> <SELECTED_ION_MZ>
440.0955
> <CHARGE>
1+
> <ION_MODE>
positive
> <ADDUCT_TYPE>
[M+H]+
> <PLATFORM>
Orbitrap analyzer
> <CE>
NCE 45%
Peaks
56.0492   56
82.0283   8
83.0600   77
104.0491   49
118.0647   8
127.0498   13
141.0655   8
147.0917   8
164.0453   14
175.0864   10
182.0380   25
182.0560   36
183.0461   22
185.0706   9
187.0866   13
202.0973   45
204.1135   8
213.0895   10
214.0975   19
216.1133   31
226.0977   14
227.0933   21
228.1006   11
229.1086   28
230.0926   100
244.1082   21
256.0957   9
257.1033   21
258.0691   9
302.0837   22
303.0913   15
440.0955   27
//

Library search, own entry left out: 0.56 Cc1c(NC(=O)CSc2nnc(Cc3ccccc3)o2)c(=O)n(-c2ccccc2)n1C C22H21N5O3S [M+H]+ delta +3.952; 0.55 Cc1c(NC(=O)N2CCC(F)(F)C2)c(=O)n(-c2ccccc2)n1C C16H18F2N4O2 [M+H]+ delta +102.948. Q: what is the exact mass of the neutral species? 439.0870. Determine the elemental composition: C21H18ClN5O2S. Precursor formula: C21H19ClN5O2S+. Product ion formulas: 229.1086 C12H13N4O+, 216.1133 C12H14N3O+, 182.0380 C7H8N3OS+, 104.0491 C7H6N+, 83.0600 C4H7N2+. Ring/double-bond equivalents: 15. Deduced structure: Cc1c(N=C2SCC(=O)N2N=Cc2ccccc2Cl)c(=O)n(-c2ccccc2)n1C.
